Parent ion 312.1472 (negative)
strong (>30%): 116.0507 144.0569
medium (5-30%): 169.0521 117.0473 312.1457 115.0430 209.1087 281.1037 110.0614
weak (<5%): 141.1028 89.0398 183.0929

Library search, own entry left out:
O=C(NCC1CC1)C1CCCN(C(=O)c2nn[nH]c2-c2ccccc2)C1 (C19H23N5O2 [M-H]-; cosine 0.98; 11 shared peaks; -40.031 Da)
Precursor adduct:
[M-H]-
Possible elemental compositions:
C10H25Cl2N7 (-1.2 ppm), C16H19N5O2 (+1.9 ppm), C12H27NO6S (-4.6 ppm); 28 CHNOPSFCl formulas within 10 ppm
Molecular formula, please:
C16H19N5O2
Top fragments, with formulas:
281.1037 C15H13N4O2-; 169.0521 C9H5N4-; 144.0569 C8H6N3-; 110.0614 C6H8NO-
IHD?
10
Report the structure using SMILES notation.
CNC(=O)C1CCCN(C(=O)c2nn[nH]c2-c2ccccc2)C1
Common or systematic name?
N-methyl-1-(5-phenyl-1H-1,2,3-triazole-4-carbonyl)piperidine-3-carboxamide
Instrument:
Bruker timsTOF Pro 2
Which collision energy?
40 eV
CCS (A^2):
176.6
